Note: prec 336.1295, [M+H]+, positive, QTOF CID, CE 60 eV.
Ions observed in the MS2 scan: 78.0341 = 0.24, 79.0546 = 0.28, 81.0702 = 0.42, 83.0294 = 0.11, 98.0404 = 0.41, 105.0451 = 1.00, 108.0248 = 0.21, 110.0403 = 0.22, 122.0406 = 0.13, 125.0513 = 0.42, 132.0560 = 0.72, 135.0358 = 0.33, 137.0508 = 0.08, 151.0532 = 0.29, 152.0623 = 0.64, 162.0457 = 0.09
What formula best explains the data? C15H18FN5OS. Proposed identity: 2-[(cyclopentylmethyl)sulfanyl]-N-[2-fluoro-5-(1H-1,2,3,4-tetrazol-1-yl)phenyl]acetamide. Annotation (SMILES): c1nnnn1-c1ccc(F)c(NC(=O)CSCC2CCCC2)c1.
